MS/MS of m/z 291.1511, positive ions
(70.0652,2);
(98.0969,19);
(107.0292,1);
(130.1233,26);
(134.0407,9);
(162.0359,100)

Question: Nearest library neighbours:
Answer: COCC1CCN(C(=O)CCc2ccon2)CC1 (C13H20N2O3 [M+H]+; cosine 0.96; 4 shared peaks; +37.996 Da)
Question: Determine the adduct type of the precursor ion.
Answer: [M+H]+
Question: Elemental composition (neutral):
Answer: C16H19FN2O2
Question: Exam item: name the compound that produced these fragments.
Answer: 4-fluoro-3-[3-(methoxymethyl)-3-methylpyrrolidine-1-carbonyl]-1H-indole
Question: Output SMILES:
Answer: COCC1(C)CCN(C(=O)c2c[nH]c3cccc(F)c23)C1
Question: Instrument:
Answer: Bruker timsTOF Pro 2
Question: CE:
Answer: 40 eV
Question: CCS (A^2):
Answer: 163.9
